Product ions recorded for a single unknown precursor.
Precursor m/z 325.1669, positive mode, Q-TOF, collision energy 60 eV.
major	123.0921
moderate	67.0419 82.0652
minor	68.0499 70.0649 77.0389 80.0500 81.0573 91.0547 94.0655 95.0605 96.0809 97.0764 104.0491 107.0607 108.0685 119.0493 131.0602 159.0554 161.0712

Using [M+H]+, the arithmetic 325.1669 - 1.0073 gives 324.1596 Da for M.
At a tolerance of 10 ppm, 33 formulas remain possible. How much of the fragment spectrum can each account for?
C15H21FN4O3 -0.4 ppm, 100%
C16H25N2O3P -2.0 ppm, 100%
C18H20N4O2 +3.1 ppm, 100%
C13H21ClN8 +5.7 ppm, 100%
Although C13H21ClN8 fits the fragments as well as C18H20N4O2 does, the formula is C18H20N4O2 (+3.1 ppm, RDBE 11).
Interpretation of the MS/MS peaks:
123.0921 C7H11N2+, loss of C11H10N2O2
108.0685 C6H8N2+, loss of C12H13N2O2
97.0764 C5H9N2+, loss of C13H12N2O2
95.0605 C5H7N2+, loss of C13H14N2O2
80.0500 C5H6N+, loss of C13H15N3O2
Name: 3-(2,3-dihydro-1-benzofuran-5-yl)-5-[2-(3,5-dimethyl-1H-pyrazol-4-yl)propyl]-1,2,4-oxadiazole; Formula: C18H20N4O2; SMILES: Cc1n[nH]c(C)c1C(C)Cc1nc(-c2ccc3c(c2)CCO3)no1
